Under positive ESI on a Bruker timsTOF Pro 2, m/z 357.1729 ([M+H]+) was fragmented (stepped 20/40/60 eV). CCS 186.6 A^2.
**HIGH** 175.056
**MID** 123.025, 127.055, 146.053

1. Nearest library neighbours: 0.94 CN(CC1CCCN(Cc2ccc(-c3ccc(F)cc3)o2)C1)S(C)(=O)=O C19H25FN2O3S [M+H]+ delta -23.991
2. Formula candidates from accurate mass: C18H28O5S (-0.3 ppm), C19H21FN4O2 (+2.2 ppm), C19H24N4OS (-4.1 ppm), C16H27F3O3S (+6.5 ppm), C15H32O5S2 (-9.8 ppm); 63 CHNOPSFCl formulas within 10 ppm
3. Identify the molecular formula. C19H21FN4O2
4. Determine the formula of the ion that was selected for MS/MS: C19H22FN4O2+
5. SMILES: COC1CN(Cc2ccc(-c3ccccc3F)o2)CC1c1cn(C)nn1
